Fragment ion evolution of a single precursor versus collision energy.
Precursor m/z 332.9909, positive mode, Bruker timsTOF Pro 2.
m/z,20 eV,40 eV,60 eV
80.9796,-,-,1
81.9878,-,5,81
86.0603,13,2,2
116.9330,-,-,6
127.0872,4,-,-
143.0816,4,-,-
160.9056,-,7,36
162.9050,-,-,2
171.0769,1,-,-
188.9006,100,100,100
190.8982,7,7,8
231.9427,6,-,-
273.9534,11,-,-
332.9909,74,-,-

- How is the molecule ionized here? [M+H]+
- Deduce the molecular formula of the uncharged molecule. C11H13BrN2O3S
- Identify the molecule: 4-(5-bromothiophene-3-carbonyl)-N-methylmorpholine-2-carboxamide
- Elucidated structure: CNC(=O)C1CN(C(=O)c2csc(Br)c2)CCO1
